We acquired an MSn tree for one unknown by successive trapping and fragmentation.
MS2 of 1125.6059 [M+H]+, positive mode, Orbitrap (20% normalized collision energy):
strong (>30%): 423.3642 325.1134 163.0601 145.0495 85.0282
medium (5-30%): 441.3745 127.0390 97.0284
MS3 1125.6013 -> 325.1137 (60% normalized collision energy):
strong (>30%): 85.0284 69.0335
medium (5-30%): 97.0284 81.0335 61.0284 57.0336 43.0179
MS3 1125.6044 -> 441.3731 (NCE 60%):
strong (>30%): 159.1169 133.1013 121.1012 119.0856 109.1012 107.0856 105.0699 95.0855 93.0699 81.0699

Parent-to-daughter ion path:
C54H93O24+ -(C42H72O14)-> C12H21O10+
Question: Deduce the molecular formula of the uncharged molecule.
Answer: C54H92O24
Question: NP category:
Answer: Terpenoids > Triterpenoids
Question: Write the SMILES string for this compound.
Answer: CC(CCC(OC1OC(COC2OC(CO)C(O)C(O)C2O)C(O)C(O)C1O)C(C)(C)O)C1CCC2(C)C3CC=C4C(CCC(OC5OC(COC6OC(CO)C(O)C(O)C6O)C(O)C(O)C5O)C4(C)C)C3(C)C(O)CC12C
Question: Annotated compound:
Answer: Mogroside IV-A
